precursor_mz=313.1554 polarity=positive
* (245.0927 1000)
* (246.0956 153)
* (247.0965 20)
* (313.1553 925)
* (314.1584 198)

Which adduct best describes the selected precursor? [M+H]+. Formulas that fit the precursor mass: C18H20N2O3 (+2.3 ppm), C17H25ClO3 (-3.5 ppm), C13H29ClN2S2 (+6.6 ppm), C18H23ClF2 (+8.0 ppm), C12H25ClN2O5 (+9.4 ppm); 36 CHNOPSFCl formulas within 10 ppm. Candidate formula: C18H20N2O3. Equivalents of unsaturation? 10. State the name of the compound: 2-(cyclobutylmethyl)-6-(3,4-dihydro-2H-1,5-benzodioxepin-7-yl)-2,3-dihydropyridazin-3-one. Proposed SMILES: O=c1ccc(-c2ccc3c(c2)OCCCO3)nn1CC1CCC1. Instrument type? Bruker timsTOF Pro 2. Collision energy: 20 eV. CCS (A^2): 179.8.
